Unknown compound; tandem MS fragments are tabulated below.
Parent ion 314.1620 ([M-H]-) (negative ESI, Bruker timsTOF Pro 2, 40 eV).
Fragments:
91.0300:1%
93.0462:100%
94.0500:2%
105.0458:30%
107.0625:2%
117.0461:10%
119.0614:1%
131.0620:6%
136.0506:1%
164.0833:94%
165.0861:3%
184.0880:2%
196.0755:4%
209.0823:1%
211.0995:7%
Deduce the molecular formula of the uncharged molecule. C16H21N5O2
2D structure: CCNC(=O)c1ccc(N2CC(OC)CC2c2ncc[nH]2)nc1
Name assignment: N-ethyl-6-[(4R)-2-(1H-imidazol-2-yl)-4-methoxypyrrolidin-1-yl]pyridine-3-carboxamide
